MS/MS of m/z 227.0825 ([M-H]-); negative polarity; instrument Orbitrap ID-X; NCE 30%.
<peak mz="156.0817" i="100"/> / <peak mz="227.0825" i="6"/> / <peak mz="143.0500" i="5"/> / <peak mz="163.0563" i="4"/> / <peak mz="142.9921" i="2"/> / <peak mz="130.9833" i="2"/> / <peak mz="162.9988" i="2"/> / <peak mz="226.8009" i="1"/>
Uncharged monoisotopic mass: 228.0899
From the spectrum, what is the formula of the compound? C13H12N2O2
Identify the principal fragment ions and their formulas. 156.0817 C11H10N-
Structure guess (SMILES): O=C(O)C1CC1c1cnn(-c2ccccc2)c1
